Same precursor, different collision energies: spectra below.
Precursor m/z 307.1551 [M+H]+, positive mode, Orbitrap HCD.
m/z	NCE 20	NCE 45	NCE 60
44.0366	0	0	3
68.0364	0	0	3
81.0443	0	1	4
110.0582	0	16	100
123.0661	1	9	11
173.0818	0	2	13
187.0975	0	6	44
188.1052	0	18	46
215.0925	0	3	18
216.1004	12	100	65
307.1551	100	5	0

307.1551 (C18H19N4O+) dominates at low energy and 110.0582 (C4H6N4+) at high energy.
Fragments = 216.1004 C11H12N4O+; 215.0925 C11H11N4O+; 188.1052 C10H12N4+; 187.0975 C10H11N4+; 123.0661 C5H7N4+; 110.0582 C4H6N4+
Formula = C18H18N4O
Smiles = Nc1ncc(Cc2ccc(OCc3ccccc3)cc2)c(N)n1
Name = 5-[(4-Benzyloxy)benzyl]-2,4-diaminopyrimidine
